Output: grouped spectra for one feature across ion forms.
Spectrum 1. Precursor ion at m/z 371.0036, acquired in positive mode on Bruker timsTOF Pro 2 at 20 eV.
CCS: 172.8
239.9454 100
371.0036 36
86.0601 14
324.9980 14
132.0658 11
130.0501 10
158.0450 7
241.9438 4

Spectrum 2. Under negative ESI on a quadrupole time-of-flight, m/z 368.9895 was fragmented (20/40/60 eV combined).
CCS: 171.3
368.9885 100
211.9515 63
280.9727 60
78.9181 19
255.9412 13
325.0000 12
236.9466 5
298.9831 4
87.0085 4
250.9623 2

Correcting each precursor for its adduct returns 369.9963 from 371.0036 as [M+H]+; 369.9968 from 368.9895 as [M-H]-.
Chemical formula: C14H12BrFN2O4. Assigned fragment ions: from the [M+H]+ precursor, 324.9980 C13H11BrFN2O2+, 239.9454 C9H4BrFNO+, 132.0658 C5H10NO3+, 130.0501 C5H8NO3+, 86.0601 C4H8NO+. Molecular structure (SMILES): O=C(O)C1CN(C(=O)c2cc3c(F)cc(Br)cc3[nH]2)CCO1.
